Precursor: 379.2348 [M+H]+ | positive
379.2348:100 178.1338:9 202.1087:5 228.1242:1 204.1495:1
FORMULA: C20H26N8
PRECURSOR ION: C20H27N8+
SMILES: n1nc(N2CCN(c3ccc(-n4ccc(C)n4)nn3)CC2)ccc1C(C)(C)C
INSTRUMENT: Orbitrap ID-X
COLLISION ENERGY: NCE 20
